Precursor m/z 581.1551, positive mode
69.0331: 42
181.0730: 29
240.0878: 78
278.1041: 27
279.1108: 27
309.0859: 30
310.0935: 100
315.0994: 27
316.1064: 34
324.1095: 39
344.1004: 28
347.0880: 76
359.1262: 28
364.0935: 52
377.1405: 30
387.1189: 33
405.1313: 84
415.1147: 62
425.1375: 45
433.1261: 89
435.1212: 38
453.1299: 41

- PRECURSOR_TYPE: [M+H]+
- what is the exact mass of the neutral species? 580.1483
- Which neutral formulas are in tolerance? C20H31ClF2N2O13 (-0.8 ppm), C23H26FN6O9P (-0.8 ppm), C17H37Cl2F2N4O7PS (+2.2 ppm), C25H30Cl2F4N4OS (+4.3 ppm), C23H27Cl2FN10OS (+4.7 ppm); 426 CHNOPSFCl formulas within 5 ppm
- Proposed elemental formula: C23H26FN6O9P
- Any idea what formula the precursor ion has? C23H27FN6O9P+
- Which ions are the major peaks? 435.1212 C21H16FN6O4+; 69.0331 C4H5O+
- What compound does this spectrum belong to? Fostamatinib
- Give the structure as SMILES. c1c(Nc2ncc(F)c(Nc3ccc4c(n3)N(COP(=O)(O)O)C(=O)C(C)(C)O4)n2)cc(OC)c(OC)c1OC
- MS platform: Orbitrap ID-X
- Which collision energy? NCE 60
